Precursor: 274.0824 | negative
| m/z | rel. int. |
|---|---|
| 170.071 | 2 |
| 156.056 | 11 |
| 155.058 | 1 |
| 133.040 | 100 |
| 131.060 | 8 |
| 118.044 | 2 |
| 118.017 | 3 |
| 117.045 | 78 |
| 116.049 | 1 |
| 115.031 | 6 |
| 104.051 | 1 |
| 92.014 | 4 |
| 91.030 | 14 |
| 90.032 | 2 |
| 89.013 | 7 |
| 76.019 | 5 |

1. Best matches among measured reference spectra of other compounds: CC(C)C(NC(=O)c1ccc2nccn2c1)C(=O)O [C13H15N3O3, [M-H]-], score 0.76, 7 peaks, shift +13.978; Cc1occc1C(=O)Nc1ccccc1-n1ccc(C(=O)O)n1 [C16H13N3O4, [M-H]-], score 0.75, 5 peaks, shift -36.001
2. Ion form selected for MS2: [M-H]-
3. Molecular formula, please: C13H13N3O4
4. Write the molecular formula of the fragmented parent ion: C13H12N3O4-
5. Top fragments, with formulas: 156.056 C9H6N3-, 133.040 C7H5N2O-, 131.060 C8H7N2-, 117.045 C7H5N2-, 115.031 C7H3N2-, 92.014 C5H2NO-
6. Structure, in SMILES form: C(#N)c1ccc(C(=O)N2CCOCC2C(=O)O)nc1C
7. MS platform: Bruker timsTOF Pro 2
8. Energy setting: 60 eV
9. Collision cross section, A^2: 175.0
